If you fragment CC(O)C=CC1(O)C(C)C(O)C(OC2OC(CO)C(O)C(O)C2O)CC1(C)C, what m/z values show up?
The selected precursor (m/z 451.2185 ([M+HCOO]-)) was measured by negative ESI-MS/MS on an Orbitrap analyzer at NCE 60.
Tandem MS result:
44.9978;100|55.0186;4|57.0342;2|59.0135;22|71.0134;12|73.0291;5|83.0135;4|85.0291;9|101.0240;9|113.0241;3|141.0919;2
